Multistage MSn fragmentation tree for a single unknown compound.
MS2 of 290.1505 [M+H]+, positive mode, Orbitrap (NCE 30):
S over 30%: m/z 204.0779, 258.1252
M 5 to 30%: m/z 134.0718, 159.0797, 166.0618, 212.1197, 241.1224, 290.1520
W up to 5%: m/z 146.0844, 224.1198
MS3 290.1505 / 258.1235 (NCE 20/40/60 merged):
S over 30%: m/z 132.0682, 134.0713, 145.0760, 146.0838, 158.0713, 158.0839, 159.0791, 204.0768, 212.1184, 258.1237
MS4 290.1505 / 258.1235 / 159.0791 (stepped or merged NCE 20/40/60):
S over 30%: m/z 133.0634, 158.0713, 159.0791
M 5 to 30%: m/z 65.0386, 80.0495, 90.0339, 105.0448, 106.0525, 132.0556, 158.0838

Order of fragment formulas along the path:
C15H20N3O3+, minus CH4O gives C14H16N3O2+, minus C5H7O2 gives C9H9N3+
- From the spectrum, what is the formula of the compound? C15H19N3O3
- Structure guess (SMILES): COC1C2CC3CN(c4ncc(C)cc4[N+](=O)[O-])C1C3C2
